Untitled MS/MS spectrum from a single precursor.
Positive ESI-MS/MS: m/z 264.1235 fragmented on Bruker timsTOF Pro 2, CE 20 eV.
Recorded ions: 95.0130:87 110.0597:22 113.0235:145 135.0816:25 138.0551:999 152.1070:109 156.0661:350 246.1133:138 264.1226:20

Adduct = [M+H]+
Fragments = 246.1133 C14H16NO3+; 156.0661 C7H10NO3+; 152.1070 C9H14NO+; 138.0551 C7H8NO2+; 113.0235 C5H5O3+
Formula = C14H17NO4
Smiles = c1(OCCNC(=O)C2CC2C(=O)O)ccccc1C
Name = 2-{[2-(2-methylphenoxy)ethyl]carbamoyl}cyclopropane-1-carboxylic acid
